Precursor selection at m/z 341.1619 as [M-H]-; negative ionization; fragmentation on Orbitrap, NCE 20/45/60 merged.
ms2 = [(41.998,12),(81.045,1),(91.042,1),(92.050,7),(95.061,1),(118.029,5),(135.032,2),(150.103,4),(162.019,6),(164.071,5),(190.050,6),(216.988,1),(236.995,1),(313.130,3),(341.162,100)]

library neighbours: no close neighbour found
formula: C18H22N4O3
fragments: 190.050 C10H8NO3-, 164.071 C9H10NO2-, 162.019 C8H4NO3-, 150.103 C8H12N3-, 118.029 C7H4NO-, 92.050 C6H6N-, 41.998 CNO-
diagnostic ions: 41.998 = cyanate
smiles: CCOC(=O)c1ccc(NC(=O)N2CCC(c3cnn(C)c3)C2)cc1
